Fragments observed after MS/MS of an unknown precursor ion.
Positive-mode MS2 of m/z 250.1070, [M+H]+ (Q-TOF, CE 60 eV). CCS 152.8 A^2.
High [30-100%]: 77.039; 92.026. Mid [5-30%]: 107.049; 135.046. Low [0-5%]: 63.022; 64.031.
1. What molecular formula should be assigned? C13H15NO4
2. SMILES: COc1ccc(C(=O)N2CCCC2C(=O)O)cc1
